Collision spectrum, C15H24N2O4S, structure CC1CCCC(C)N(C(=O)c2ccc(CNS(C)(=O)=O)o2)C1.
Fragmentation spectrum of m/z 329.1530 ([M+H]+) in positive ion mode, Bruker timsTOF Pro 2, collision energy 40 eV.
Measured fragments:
m/z,Relative,assignment
81.034,0.61,C5H5O+
95.013,0.16,C5H3O2+
108.012,0.04,C2H6NO2S+
109.029,0.05,C6H5O2+
112.040,0.08,
122.024,0.65,C6H4NO2+
124.040,0.11,C6H6NO2+
202.018,1.00,C7H8NO4S+
206.155,0.15,C13H20NO+
222.150,0.23,C13H20NO2+
329.153,0.04,C15H25N2O4S+
CCS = 174.6
